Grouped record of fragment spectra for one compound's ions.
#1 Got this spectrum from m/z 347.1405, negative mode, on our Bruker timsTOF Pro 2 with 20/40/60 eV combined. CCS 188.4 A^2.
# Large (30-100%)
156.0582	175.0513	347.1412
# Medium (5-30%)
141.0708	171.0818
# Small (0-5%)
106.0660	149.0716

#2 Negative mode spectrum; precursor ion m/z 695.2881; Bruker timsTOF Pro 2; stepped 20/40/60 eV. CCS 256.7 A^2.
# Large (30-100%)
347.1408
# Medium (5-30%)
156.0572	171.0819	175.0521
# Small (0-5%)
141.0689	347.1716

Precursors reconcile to 348.1478 from 347.1405 as [M-H]-; 348.1477 from 695.2881 as [2M-H]-.
1. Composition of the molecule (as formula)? C21H20N2O3
2. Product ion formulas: from the [2M-H]- precursor, 347.1408 C21H19N2O3-; 175.0521 C9H7N2O2-; 171.0819 C12H11O-
3. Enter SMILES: COc1ccc2cccc(CC(=O)Nc3ccc(C(N)=O)c(C)c3)c2c1
